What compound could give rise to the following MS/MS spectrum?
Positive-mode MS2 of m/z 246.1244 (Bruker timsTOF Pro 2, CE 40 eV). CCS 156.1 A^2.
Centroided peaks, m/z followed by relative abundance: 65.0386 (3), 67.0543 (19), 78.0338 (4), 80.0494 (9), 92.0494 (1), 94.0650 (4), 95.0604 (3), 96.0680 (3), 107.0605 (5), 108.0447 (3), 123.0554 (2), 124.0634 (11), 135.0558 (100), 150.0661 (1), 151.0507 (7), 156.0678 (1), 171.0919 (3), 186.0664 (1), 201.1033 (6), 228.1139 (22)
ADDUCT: [M+H]+
FRAGMENTS: 228.1139 C13H14N3O+, 135.0558 C7H7N2O+, 67.0543 C5H7+
FORMULA: C13H15N3O2
SMILES: Cn1cccc(NC(=O)C2(C#N)CCCC2)c1=O
